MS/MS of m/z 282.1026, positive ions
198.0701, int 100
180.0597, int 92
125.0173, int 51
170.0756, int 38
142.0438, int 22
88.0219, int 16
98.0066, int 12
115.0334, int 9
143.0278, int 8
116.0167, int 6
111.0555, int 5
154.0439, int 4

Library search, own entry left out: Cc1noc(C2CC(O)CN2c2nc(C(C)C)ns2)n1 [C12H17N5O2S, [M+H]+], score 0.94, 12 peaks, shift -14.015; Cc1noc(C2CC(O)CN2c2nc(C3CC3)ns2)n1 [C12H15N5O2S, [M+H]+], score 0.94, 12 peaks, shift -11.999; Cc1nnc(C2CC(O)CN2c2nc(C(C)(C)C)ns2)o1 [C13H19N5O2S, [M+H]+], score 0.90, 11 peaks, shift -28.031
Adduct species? [M+H]+
Which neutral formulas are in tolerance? C11H12F5N3 (+0.7 ppm), C11H15N5O2S (+2.4 ppm), C13H16ClN3O2 (+7.9 ppm), C12H16N3O3P (+8.5 ppm), C8H19N5O2S2 (-9.6 ppm); 24 CHNOPSFCl formulas within 10 ppm
Deduce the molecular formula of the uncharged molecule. C11H15N5O2S
Product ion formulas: 198.0701 C8H12N3OS+; 180.0597 C8H10N3S+; 170.0756 C7H12N3S+; 142.0438 C5H8N3S+; 125.0173 C5H5N2S+
What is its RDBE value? 7
Translate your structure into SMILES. N1(c2nc(CC)ns2)CC(O)CC1c1nc(C)no1
Instrument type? Bruker timsTOF Pro 2
Which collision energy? 40 eV
Collision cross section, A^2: 159.1
